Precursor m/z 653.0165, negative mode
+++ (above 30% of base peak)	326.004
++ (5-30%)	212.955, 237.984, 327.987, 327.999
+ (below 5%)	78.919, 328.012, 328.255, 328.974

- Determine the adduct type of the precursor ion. [2M-H]-
- Molecular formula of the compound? C13H14BrNO4
- What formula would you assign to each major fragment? 326.004 C13H13BrNO4-, 78.919 Br-
- Structurally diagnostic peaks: 78.919 = bromide
- Calc. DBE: 7
- SMILES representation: Cc1cc(Br)ccc1C(=O)N1CCOC(C(=O)O)C1
- Instrument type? Bruker timsTOF Pro 2
- Collision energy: 20/40/60 eV combined
